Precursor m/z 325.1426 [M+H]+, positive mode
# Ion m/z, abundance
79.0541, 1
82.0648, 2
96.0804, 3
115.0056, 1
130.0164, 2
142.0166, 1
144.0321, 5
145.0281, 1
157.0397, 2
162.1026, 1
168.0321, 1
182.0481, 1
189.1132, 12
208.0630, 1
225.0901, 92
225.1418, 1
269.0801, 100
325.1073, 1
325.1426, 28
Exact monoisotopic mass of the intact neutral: 324.1353
Formulas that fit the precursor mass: C15H21ClN4O2 (+0.1 ppm), C13H22F6S (+2.1 ppm), C13H17FN6O3 (+2.2 ppm); 27 CHNOPSFCl formulas within 5 ppm
Which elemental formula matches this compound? C15H21ClN4O2
Best-matching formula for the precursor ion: C15H22ClN4O2+
What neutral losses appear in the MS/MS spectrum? C4H8 (butene) to 269.0801; C5H8O2 (a Boc group, as isobutene + CO2) to 225.0901
Functional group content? carbamate; piperazine; pyrrolidine; pyrimidine; aryl chloride
Report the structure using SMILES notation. CC(C)(C)OC(=O)N1C2CCC1CN(c1ccnc(Cl)n1)C2
Instrument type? Orbitrap ID-X
Which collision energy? stepped or merged NCE 20/30/60
